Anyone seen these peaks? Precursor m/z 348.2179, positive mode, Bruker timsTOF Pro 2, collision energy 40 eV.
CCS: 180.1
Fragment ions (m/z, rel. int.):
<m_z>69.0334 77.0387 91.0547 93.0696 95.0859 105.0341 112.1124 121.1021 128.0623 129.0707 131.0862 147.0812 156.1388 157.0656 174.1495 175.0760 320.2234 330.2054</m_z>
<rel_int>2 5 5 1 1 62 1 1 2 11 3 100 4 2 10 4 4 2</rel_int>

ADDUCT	[M+H]+
NEUTRAL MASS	347.2097
PRECURSOR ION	C20H30NO4+
FRAGMENTS	175.0760 C11H11O2+, 174.1495 C9H20NO2+, 156.1388 C9H18NO+, 147.0812 C10H11O+, 129.0707 C10H9+, 105.0341 C7H5O+, 91.0547 C7H7+, 77.0387 C6H5+
DIAGNOSTIC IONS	77.0387 = phenyl
FORMULA	C20H29NO4
RDBE	7
GROUPS	amide; alcohol; benzene ring; piperidine
SMILES	O1CCCC1(C(=O)N1CCC(CCO)(CCO)CC1)c1ccccc1
